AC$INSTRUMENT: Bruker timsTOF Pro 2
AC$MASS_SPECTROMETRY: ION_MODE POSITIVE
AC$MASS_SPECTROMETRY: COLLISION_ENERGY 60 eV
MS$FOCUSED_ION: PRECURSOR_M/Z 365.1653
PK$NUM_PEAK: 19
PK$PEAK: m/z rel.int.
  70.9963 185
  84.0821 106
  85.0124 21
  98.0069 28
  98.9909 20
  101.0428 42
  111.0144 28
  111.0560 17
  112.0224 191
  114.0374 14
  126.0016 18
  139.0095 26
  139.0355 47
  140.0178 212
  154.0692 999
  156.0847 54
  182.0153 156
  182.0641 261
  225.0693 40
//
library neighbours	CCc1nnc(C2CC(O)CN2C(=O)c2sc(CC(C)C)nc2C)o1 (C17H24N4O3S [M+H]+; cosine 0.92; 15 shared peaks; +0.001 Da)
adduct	[M+H]+
formula	C17H24N4O3S
smiles	COC1CC(c2nnc(C)o2)N(C(=O)c2sc(CC(C)C)nc2C)C1
